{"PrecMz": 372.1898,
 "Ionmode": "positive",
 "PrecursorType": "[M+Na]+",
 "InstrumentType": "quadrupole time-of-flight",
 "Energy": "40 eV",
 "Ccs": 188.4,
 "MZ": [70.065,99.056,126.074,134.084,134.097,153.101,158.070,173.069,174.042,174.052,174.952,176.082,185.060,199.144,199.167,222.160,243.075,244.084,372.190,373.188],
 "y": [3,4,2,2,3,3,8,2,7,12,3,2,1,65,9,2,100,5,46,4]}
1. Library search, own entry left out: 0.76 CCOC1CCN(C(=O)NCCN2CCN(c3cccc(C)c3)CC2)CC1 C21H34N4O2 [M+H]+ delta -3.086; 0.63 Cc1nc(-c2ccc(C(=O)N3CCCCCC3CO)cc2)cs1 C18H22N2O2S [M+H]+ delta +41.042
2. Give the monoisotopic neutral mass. 349.2002
3. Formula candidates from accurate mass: C18H27N3O4 (+1.2 ppm), C16H32NO5P (-3.5 ppm), C13H27F4N3O3 (+4.9 ppm), C21H29ClFN (+9.5 ppm); 28 CHNOPSFCl formulas within 10 ppm
4. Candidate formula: C18H27N3O4
5. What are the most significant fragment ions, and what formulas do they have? 243.075 C11H12N2NaO3+, 199.144 C10H19N2O2+, 174.052 C8H9NNaO2+, 174.042 C9H6N2O2+, 99.056 C4H7N2O+, 70.065 C4H8N+
6. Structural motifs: amide; urea; benzene ring; piperidine
7. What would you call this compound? N-[2-(3-acetamidophenoxy)ethyl]-4-ethoxypiperidine-1-carboxamide
8. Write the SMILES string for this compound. CCOC1CCN(C(=O)NCCOc2cccc(NC(C)=O)c2)CC1
